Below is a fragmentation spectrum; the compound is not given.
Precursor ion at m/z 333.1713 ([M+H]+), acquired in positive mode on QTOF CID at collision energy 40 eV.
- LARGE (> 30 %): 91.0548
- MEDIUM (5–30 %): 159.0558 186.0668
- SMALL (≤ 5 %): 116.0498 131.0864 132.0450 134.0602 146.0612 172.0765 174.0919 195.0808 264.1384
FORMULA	C20H20N4O
GROUPS	amide, benzene ring
SMILES	O=C(c1ccccc1Cn1cncn1)N(Cc1ccccc1)C1CC1
NAME	N-benzyl-N-cyclopropyl-2-[(1H-1,2,4-triazol-1-yl)methyl]benzamide
